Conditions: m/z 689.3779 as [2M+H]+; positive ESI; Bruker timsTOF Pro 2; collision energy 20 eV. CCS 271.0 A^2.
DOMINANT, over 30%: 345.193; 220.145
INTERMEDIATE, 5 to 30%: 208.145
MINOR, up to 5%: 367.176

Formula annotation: C18H24N4O3
How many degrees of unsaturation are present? 9
Putative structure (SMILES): CCN1C(=O)CCC(CNC(=O)c2occc2C)C1c1cnn(C)c1
